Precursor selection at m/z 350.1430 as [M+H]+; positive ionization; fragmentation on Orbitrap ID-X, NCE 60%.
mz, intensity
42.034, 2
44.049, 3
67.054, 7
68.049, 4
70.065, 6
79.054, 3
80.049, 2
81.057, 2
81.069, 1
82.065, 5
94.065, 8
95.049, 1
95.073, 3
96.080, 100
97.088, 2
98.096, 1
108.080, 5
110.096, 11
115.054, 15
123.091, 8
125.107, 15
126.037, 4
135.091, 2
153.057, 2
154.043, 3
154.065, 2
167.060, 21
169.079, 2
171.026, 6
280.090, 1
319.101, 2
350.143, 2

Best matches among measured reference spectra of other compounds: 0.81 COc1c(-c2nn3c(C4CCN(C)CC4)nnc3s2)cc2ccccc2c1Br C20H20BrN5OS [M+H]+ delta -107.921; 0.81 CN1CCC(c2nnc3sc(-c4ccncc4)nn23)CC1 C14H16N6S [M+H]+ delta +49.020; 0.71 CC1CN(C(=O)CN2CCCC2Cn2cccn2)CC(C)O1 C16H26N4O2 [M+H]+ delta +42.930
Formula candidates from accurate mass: C19H19N5S (-1.1 ppm), C14H22F2N3O3P (-2.8 ppm), C10H19N7O7 (+3.2 ppm), C15H22ClF2N3O2 (-3.3 ppm); 29 CHNOPSFCl formulas within 5 ppm
So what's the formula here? C19H19N5S
Determine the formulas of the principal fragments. 96.080 C6H10N+, 70.065 C4H8N+, 67.054 C5H7+
SMILES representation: CN1CCC(c2nnc3sc(-c4ccc5ccccc5c4)nn23)CC1
